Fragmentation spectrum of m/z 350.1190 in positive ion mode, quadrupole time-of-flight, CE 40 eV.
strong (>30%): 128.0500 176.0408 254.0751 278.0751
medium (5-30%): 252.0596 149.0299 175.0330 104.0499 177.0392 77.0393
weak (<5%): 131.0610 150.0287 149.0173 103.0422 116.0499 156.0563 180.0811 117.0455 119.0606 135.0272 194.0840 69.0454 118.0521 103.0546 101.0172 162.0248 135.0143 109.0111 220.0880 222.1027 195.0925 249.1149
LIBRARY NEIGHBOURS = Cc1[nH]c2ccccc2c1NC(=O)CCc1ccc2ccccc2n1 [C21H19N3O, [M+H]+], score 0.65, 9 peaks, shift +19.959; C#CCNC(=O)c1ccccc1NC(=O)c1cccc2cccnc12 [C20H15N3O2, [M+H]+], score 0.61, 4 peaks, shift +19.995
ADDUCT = [M+H]+
NEUTRAL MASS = 349.1110
FORMULA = C17H15N7S
FRAGMENTS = 254.0751 C14H12N3S+; 252.0596 C14H10N3S+; 175.0330 C9H7N2S+; 77.0393 C6H5+
SMILES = c1ccccc1-n1c(SCc2nnn(C)n2)nnc1-c1ccccc1
